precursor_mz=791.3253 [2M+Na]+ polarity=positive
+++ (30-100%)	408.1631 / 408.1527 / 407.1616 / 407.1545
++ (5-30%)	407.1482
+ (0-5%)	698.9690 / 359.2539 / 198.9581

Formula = C21H24N2O5
Rdbe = 11
Instrument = Bruker timsTOF Pro 2
Collision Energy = 20 eV
Ccs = 273.6
